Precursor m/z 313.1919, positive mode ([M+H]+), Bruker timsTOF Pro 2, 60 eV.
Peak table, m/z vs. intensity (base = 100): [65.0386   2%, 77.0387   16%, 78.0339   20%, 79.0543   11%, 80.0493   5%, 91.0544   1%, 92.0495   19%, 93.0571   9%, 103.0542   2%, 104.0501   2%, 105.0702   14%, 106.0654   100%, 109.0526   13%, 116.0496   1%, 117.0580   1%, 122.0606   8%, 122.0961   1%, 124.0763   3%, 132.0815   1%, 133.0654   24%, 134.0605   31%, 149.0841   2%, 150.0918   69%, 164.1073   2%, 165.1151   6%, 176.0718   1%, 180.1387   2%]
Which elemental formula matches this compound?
C19H24N2O2
Key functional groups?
amide; methoxy; benzene ring; pyridine
Connectivity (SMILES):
COc1ccc(C(C)(C)C)cc1NC(=O)CCc1cccnc1
